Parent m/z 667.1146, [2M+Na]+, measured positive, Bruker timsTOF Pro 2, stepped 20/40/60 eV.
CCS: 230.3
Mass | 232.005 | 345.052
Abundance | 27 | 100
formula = C14H14N2O5S
